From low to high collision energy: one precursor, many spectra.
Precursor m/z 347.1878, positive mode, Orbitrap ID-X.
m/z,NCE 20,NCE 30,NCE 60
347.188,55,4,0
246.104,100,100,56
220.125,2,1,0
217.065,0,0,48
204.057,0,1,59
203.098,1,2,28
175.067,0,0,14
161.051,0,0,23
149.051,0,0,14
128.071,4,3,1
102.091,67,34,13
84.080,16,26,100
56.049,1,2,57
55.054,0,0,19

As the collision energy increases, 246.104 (C13H13FN3O+) gives way to 84.080 (C5H10N+) as the dominant ion.
What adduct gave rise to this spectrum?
[M+H]+
Determine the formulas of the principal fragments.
246.104 C13H13FN3O+; 204.057 C10H7FN3O+; 203.098 C12H12FN2+; 175.067 C10H8FN2+; 161.051 C9H6FN2+; 102.091 C5H12NO+; 84.080 C5H10N+; 56.049 C3H6N+
Which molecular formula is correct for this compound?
C18H23FN4O2
What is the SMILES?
c1(CCC)c(NC(=O)N2CCC(O)CC2)cnn1-c1cccc(F)c1
